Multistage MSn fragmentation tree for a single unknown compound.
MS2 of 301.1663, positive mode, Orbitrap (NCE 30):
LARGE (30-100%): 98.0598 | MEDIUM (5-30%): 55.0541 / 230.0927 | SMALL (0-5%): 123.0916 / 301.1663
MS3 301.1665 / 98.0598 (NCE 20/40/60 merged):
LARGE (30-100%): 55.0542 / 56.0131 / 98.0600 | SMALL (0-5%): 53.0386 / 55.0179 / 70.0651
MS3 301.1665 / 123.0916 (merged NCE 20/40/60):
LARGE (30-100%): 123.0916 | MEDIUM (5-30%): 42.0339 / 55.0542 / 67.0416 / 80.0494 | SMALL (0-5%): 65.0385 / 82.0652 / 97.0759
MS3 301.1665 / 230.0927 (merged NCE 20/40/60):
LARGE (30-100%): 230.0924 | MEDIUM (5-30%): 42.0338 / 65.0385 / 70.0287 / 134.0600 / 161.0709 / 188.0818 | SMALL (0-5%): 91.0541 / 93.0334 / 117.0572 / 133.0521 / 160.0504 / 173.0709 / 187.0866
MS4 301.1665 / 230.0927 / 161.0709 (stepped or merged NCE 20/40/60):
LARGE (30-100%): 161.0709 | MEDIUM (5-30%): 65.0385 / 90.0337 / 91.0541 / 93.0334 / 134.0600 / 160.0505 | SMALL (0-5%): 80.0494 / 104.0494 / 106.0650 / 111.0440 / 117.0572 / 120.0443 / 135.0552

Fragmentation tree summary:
C16H21N4O2+, minus C11H13N3O gives C5H8NO+
C16H21N4O2+, minus C9H10N2O2 gives C7H11N2+
C16H21N4O2+, minus C4H9N gives C12H12N3O2+, minus C3H3NO gives C9H9N2O+
{"adduct": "[M+H]+", "formula": "C16H20N4O2", "smiles": "O=C(N1CCCC1)N1CCN(c2nc3ccccc3o2)CC1"}
